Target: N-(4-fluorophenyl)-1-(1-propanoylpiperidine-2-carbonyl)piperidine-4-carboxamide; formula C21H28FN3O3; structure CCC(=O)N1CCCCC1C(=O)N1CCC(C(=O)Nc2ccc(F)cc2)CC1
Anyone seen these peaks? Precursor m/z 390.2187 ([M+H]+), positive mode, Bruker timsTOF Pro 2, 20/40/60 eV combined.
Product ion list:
big peaks (above 30% of base peak): 168.102 | mid-size peaks (5-30%): 112.076 [C6H10NO+],140.108 [C8H14NO+],223.125 [C12H16FN2O+] | small peaks (below 5%): 84.081 [C5H10N+],98.061 [C5H8NO+]
